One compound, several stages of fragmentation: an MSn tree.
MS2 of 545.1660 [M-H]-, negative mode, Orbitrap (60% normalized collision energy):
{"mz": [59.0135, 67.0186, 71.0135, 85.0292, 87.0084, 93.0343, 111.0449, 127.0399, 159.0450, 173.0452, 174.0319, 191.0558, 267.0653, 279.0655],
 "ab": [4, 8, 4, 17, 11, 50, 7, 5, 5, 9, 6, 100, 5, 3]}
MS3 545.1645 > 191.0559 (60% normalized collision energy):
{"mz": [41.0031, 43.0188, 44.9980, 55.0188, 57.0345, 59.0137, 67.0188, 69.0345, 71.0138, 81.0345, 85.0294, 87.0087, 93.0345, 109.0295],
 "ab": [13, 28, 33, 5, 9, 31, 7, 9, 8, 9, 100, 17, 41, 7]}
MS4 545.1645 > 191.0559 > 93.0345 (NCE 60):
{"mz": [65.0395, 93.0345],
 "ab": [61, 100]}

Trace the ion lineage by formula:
C27H29O12- -(C20H18O6)-> C7H11O6- -(CH6O5)-> C6H5O-
Question: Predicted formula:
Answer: C27H30O12
Question: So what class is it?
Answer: 2-arylbenzofuran flavonoids
Question: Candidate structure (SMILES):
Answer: COc1cc(C2Oc3c(OC)cc(C=CC(=O)OC4CC(O)(C(=O)O)CC(O)C4O)cc3C2CO)ccc1O
